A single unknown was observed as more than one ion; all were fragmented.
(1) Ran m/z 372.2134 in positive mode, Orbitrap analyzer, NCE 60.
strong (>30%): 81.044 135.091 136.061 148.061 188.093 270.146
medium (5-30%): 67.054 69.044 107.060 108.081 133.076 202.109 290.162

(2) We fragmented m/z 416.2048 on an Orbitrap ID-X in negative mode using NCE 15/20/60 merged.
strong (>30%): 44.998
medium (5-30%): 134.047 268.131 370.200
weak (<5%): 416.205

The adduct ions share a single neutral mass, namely 371.2061 from 372.2134 as [M+H]+; 371.2066 from 416.2048 as [M+HCOO]-.
{"formula": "C18H25N7O2", "fragments": "from the [M+HCOO]- precursor, 370.200 C18H24N7O2-; 268.131 C13H14N7-; 134.047 C5H4N5-", "smiles": "C1C(c2ccn[nH]2)CCCN1c1ncnc2c1ncn2CC(C)(CO)CO"}
